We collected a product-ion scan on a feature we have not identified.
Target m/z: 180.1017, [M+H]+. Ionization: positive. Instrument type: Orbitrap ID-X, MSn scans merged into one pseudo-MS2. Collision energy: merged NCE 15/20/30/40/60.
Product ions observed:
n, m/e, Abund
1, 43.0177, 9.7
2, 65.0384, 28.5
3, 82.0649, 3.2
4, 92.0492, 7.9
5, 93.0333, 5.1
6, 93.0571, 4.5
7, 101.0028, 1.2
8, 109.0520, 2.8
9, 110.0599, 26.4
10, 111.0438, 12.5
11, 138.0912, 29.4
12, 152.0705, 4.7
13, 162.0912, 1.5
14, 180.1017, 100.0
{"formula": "C10H13NO2", "smiles": "CCOc1ccc(NC(C)=O)cc1", "name": "phenacetin"}
